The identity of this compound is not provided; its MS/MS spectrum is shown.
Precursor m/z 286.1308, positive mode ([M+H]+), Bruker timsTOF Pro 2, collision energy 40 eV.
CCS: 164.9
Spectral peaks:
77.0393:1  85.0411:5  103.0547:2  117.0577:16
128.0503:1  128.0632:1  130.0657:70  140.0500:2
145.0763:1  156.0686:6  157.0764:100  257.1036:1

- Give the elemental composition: C14H15N5O2
- Give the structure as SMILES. O=C1NCC(C(=O)NCc2ccccc2-n2cccn2)N1
